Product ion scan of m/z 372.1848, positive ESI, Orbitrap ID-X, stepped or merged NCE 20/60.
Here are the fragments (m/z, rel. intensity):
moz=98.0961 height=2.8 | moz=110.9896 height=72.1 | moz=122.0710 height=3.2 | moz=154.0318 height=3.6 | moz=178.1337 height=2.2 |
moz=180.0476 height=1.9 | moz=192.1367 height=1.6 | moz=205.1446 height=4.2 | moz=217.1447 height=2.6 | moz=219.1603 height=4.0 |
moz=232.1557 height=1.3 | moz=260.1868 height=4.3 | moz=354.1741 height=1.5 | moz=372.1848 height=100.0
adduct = [M+H]+
formula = C19H25N5OS
smiles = CC1CCN(c2ccc(N3CCN(C(=O)c4cccs4)CC3)nn2)CC1
